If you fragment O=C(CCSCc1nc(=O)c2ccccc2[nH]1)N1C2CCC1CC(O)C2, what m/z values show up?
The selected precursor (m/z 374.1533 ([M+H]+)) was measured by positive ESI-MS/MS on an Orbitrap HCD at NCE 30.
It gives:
**large, above 30% of base peak** 182.1175 [C10H16NO2+] 193.0430 [C9H9N2OS+]
**medium, 5-30%** 247.0538 [C12H11N2O2S+] 128.1069 [C7H14NO+] 214.0898 [C10H16NO2S+] 374.1530 [C19H24N3O3S+]
**small, below 5%** 164.1070 [C10H14NO+]
